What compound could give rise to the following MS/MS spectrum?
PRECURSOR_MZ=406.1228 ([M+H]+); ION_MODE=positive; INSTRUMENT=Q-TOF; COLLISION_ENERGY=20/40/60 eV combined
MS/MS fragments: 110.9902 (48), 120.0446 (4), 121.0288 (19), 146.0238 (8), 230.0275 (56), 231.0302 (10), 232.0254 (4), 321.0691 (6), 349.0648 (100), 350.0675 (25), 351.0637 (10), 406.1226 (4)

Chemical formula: C22H19N3O3S. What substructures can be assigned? amide; benzene ring; thiophene. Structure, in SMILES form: O=C(Nc1cccc(C(=O)NC2CC2)c1)c1ccc(NC(=O)c2cccs2)cc1.
